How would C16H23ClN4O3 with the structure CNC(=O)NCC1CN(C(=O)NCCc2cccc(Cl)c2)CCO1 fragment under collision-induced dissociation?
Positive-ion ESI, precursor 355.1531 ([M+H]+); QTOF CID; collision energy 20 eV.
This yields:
# M/Z, norm. int.
117.103, 6
143.082, 100
174.124, 10
298.132, 31
324.111, 90
355.153, 14
